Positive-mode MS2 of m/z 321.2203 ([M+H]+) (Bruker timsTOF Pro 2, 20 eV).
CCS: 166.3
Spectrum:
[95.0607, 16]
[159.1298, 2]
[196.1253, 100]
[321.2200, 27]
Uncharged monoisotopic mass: 320.2125
Formula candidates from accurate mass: C18H28F4 (+1.0 ppm), C16H25FN6 (+1.7 ppm), C23H28O (-3.1 ppm); 13 CHNOPSFCl formulas within 10 ppm
Formula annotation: C16H25FN6
Molecular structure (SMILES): CN(CCn1cccn1)CC1CC(F)CN1Cc1ccnn1C
